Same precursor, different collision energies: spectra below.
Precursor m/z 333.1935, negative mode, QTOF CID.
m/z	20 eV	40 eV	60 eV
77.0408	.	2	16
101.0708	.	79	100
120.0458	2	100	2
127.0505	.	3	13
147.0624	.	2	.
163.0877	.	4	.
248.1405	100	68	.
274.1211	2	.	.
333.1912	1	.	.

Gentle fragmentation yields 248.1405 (C13H18N3O2-) as the main ion, while stronger fragmentation makes 101.0708 (C4H9N2O-) the main ion.
- Which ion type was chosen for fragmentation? [M-H]-
- Which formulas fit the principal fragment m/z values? 248.1405 C13H18N3O2-, 127.0505 C5H7N2O2-, 120.0458 C7H6NO-, 101.0708 C4H9N2O-, 77.0408 C6H5-
- What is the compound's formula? C17H26N4O3
- Connectivity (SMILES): CCCNC(=O)NC(C)(C)C(=O)NCCNC(=O)c1ccccc1
